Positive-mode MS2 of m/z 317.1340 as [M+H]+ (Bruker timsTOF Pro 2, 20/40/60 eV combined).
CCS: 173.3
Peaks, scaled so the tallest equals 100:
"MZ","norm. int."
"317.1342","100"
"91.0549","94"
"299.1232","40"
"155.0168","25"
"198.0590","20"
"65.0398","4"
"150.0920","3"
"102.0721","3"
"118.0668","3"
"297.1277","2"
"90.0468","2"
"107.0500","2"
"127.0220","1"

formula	C14H21FN2O3S
smiles	CN(C)S(=O)(=O)c1cccc(CN2CC(F)CC2CO)c1
